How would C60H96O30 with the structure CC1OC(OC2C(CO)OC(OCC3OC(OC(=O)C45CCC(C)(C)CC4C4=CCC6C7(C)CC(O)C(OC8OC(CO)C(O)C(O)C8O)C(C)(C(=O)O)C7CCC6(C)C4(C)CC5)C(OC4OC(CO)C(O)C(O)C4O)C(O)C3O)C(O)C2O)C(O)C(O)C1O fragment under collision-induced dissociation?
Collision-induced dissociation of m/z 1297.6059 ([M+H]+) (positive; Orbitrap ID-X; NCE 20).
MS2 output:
mz,intensity,formula
85.0280,98,C4H5O2+
129.0544,100,C6H9O3+
145.0494,58,C6H9O4+
147.0650,66,C6H11O4+
163.0604,44,C6H11O5+
309.1183,94,C12H21O9+
325.1128,39,C12H21O10+
457.3305,56,
